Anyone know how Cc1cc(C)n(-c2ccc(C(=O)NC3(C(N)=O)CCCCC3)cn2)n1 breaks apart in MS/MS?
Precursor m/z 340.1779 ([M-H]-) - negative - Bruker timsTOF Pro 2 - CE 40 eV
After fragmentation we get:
95.0621:954[C5H7N2-] 167.0832:616[C8H11N2O2-] 172.0882:999[C10H10N3-] 215.0935:21[C11H11N4O-] 295.1558:41[C17H19N4O-] 322.1681:153[C18H20N5O-] 340.1795:70[C18H22N5O2-]
Ion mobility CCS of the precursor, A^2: 191.8
